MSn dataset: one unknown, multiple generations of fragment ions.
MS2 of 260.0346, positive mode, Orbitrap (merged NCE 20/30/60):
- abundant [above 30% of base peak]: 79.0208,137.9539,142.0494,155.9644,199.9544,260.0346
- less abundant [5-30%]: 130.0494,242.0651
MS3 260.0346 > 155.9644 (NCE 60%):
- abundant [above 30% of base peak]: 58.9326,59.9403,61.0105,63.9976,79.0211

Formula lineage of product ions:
C11H11NNaO3S+ -(C4H10NO2)-> C7HNaOS+
Which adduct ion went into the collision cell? [M+Na]+
What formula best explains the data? C11H11NO3S
Structural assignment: O=C(O)CCN1C(=O)CSc2ccccc21
